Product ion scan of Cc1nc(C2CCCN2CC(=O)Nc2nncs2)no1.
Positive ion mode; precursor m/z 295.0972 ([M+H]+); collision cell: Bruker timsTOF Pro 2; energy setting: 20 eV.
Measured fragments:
Strong, 30-100%: 166.099,211.066
Medium, 5-30%: 110.061,295.098
Weak, 0-5%: 82.066
